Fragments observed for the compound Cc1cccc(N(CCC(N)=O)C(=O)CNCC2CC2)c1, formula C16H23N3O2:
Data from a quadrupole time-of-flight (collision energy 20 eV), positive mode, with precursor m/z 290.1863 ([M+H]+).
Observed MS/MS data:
strong (>30%): 179.1184 [C10H15N2O+]
medium (5-30%): 290.1874 [C16H24N3O2+] 120.0818 [C8H10N+] 84.0819 [C5H10N+]
weak (<5%): 273.1612 [C16H21N2O2+] 219.1140 [C12H15N2O2+] 162.0921 [C10H12NO+]
